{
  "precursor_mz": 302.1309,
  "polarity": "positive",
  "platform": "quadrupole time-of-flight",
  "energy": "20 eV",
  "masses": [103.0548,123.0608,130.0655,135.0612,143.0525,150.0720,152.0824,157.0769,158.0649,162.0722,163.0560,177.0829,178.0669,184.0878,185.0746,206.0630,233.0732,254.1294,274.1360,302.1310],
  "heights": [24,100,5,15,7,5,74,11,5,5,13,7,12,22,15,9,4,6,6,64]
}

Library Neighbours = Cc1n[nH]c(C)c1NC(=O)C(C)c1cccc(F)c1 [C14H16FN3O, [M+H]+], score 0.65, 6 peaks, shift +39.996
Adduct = [M+H]+
Neutral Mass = 301.1227
Formula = C16H16FN3O2
Fragments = 274.1360 C15H17FN3O+, 184.0878 C8H11FN3O+, 152.0824 C7H10N3O+, 123.0608 C8H8F+, 103.0548 C8H7+
Rdbe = 10
Smiles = CCCc1nc(-c2noc(C(F)Cc3ccccc3)n2)co1
Name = 5-(1-fluoro-2-phenylethyl)-3-(2-propyl-1,3-oxazol-4-yl)-1,2,4-oxadiazole
